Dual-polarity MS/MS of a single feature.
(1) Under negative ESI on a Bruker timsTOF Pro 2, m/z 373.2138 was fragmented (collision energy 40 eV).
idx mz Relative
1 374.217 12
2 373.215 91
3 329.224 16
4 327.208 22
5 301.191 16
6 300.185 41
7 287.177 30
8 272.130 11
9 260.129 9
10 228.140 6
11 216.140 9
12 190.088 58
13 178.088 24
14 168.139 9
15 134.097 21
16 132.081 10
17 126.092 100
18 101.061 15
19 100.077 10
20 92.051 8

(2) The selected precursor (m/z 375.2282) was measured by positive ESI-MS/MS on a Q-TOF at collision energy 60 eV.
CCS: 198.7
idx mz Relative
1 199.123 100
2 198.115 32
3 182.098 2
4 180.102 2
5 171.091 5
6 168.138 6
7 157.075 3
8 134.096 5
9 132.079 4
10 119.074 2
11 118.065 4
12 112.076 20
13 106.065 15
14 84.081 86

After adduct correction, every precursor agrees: 374.2211 from 373.2138 as [M-H]-; 374.2209 from 375.2282 as [M+H]+.
Formula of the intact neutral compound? C21H30N2O4. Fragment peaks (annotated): from the [M+H]+ precursor, 199.123 C13H15N2+, 168.138 C10H18NO+, 112.076 C6H10NO+, 106.065 C7H8N+, 84.081 C5H10N+. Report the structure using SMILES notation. CC(Cc1ccc(NC(=O)C2CCCN(C(=O)C(C)(C)C)C2)cc1)C(=O)O.
